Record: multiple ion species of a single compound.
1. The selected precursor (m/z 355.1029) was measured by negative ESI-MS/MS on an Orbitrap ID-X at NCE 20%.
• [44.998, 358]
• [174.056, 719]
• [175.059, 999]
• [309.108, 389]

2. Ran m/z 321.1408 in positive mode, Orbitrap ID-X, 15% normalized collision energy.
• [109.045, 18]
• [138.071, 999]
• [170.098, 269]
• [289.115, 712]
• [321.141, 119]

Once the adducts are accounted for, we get 320.1335 from 355.1029 as [M+Cl]-, 320.1335 from 321.1408 as [M+H]+.
From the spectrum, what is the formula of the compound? C17H18F2N2O2. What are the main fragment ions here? from the [M+Cl]- precursor, 174.056 C10H8NO2-. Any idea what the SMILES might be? COC(CNC(=O)NCc1ccc(F)cc1)c1cccc(F)c1.
